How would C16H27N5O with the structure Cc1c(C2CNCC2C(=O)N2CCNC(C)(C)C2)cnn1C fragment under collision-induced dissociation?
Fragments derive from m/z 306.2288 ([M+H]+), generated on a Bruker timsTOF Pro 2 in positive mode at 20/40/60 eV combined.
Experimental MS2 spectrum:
m/z | 98.0967 | 109.0764 | 115.1233 | 121.0767 | 123.0922 | 127.1232 | 135.0915 | 138.1032 | 150.1031 | 163.0872 | 192.1139 | 206.1295 | 260.1763 | 277.2027 | 288.2178 | 306.2296
intensity | 5 | 45 | 12 | 7 | 11 | 5 | 8 | 14 | 18 | 8 | 6 | 5 | 3 | 8 | 3 | 100
ion | C6H12N+ | C6H9N2+ | C6H15N2+ | C7H9N2+ | C7H11N2+ | C7H15N2+ | C8H11N2+ | C7H12N3+ | C8H12N3+ | C9H11N2O+ | C10H14N3O+ | C11H16N3O+ | C15H22N3O+ | C15H25N4O+ | C16H26N5+ | C16H28N5O+
CCS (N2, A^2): 177.6
